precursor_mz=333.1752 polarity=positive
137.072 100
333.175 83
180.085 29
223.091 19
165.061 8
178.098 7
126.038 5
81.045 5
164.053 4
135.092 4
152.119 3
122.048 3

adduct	[M+H]+
formula	C17H24N4OS
groups	amide; piperidine; pyrazole; thiazole
smiles	CCc1cc(C(=O)N2CCCC(c3nc(C)c(C)s3)C2)n(C)n1
instrument	Bruker timsTOF Pro 2
collision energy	20/40/60 eV combined
ccs	180.3
